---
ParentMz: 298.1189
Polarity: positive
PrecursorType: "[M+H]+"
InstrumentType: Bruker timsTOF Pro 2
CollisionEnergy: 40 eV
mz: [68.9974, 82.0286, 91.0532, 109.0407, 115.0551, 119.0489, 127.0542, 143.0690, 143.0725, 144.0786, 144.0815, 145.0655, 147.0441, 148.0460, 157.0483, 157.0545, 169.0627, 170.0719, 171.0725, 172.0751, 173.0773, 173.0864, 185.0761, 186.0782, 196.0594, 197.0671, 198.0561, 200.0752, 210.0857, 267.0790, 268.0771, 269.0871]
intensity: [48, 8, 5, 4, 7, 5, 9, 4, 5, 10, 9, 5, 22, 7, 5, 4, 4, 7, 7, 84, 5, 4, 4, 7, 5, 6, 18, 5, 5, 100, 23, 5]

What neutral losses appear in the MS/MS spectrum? CH5N (methylamine) to 267.0790. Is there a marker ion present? 91.0532 = benzyl/tropylium. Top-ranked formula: C16H15N3O3. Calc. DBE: 11. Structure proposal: CNC(=O)c1cnc(C=Cc2ccc3c(c2)CCO3)[nH]c1=O. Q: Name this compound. 2-[2-(2,3-dihydro-1-benzofuran-5-yl)ethenyl]-N-methyl-6-oxo-1,6-dihydropyrimidine-5-carboxamide.
